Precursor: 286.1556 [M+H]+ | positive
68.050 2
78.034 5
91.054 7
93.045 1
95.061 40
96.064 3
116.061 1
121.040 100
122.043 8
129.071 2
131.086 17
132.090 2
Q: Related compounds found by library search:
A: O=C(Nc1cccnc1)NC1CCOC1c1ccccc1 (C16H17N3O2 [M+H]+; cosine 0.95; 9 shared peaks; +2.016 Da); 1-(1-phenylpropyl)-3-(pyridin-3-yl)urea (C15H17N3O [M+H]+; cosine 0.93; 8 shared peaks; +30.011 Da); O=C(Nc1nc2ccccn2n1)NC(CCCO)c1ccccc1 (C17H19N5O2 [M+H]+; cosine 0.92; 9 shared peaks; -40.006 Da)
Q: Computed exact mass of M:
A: 285.1477
Q: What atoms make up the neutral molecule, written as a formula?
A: C16H19N3O2
Q: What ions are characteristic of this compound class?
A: 91.054 = benzyl/tropylium
Q: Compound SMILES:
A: O=C(Nc1cccnc1)NC(CCCO)c1ccccc1
Q: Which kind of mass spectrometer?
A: Bruker timsTOF Pro 2
Q: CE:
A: 40 eV
Q: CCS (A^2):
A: 172.6
